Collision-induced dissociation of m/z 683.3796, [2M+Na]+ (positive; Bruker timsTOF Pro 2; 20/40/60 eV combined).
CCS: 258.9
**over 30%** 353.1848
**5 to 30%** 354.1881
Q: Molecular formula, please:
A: C19H26N2O3
Q: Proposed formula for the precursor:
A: C38H52N4NaO6+
Q: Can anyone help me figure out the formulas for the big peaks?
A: 353.1848 C19H26N2NaO3+
